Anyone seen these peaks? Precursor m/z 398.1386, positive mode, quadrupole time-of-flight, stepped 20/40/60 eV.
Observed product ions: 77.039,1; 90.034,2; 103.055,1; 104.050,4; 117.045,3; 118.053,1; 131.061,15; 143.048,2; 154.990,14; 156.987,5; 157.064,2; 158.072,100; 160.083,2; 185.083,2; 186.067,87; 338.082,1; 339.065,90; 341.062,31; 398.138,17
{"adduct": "[M+H]+", "candidate_formulas": "C15H17F2N7O4 (+0.8 ppm), C20H20ClN5O2 (+1.9 ppm), C16H26Cl2FN3O3 (-5.5 ppm); 136 CHNOPSFCl formulas within 10 ppm", "formula": "C20H20ClN5O2", "precursor_ion": "C20H21ClN5O2+", "fragments": "339.065 C17H12ClN4O2+; 186.067 C10H8N3O+; 158.072 C9H8N3+", "smiles": "c1cc(C(=O)NCCC)c(Cl)cc1NC(=O)c1cncc(-c2cnn(C)c2)c1", "name": "N-[3-chloro-4-(propylcarbamoyl)phenyl]-5-(1-methyl-1H-pyrazol-4-yl)pyridine-3-carboxamide"}
